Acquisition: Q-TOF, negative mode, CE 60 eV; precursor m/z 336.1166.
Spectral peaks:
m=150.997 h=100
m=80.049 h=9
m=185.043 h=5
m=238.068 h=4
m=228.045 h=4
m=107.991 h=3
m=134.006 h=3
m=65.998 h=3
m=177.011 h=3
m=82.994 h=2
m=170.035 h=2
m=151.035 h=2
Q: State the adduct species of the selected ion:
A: [M-H]-
Q: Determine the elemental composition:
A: C19H19N3OS
Q: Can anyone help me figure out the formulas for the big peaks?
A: 185.043 C12H9S-; 150.997 C6H3N2OS-; 134.006 C7H4NS-; 107.991 C5H2NS-; 80.049 C5H6N-
Q: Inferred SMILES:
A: C1(C#N)(C(=O)Nc2nc3c(s2)CC(c2ccccc2)CC3)CCC1
